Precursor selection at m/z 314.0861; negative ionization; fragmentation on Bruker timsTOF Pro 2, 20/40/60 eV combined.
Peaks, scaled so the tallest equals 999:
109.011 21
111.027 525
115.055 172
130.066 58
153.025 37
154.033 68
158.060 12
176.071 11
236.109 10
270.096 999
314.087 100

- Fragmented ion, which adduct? [M-H]-
- Ion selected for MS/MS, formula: C17H16NO3S-
- Which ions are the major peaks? 270.096 C16H16NOS-; 154.033 C7H8NOS-; 153.025 C7H7NOS-; 130.066 C9H8N-; 115.055 C9H7-; 111.027 C6H7S-
- What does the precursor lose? CO2 (carbon dioxide) to 270.096
- What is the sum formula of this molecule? C17H17NO3S
- What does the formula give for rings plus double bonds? 10
- Resolved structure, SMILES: Cc1ccc(CC(=O)NC2CC(C(=O)O)c3ccccc32)s1
- Name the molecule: 3-[2-(5-methylthiophen-2-yl)acetamido]-2,3-dihydro-1H-indene-1-carboxylic acid
